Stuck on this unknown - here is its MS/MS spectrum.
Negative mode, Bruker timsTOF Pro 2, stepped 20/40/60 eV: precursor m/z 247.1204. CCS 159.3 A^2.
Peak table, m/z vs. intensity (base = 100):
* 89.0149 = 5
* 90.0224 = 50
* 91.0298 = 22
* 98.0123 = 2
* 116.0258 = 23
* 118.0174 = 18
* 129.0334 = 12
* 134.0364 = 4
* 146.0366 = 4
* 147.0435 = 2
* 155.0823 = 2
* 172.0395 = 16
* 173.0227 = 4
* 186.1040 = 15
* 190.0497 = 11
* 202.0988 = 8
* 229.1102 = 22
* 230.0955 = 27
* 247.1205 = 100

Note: [M-H]- assumed; M = 247.1204 + 1.0073 = 248.1277 Da.
We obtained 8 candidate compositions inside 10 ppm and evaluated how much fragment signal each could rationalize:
C12H16N4O2 +1.4 ppm, 78%
C9H17FN4O3 -3.2 ppm, 21%
C10H21N2O3P -5.3 ppm, 13%
C11H21ClN2O2 -6.0 ppm, 13%
C12H16N4O2 (+1.4 ppm, RDBE 7) gives the best fit to the product ions.
Fragment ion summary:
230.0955 C12H12N3O2-, loss of ammonia (H3N)
229.1102 C12H13N4O-, loss of water (H2O)
202.0988 C11H12N3O-, loss of formamide (or NH3 + CO) (CH3NO)
190.0497 C8H6N4O2-, loss of C4H9
186.1040 C11H12N3-, loss of CH3NO2
118.0174 C6H2N2O-, loss of C6H13N2O
116.0258 C6H2N3-, loss of C6H13NO2
91.0298 C5H3N2-, loss of C7H12N2O2
90.0224 C5H2N2-, loss of C7H13N2O2
With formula C12H16N4O2, the structure that explains the spectrum is CC(C)(C)C(NC(=O)c1cc(C#N)c[nH]1)C(N)=O.
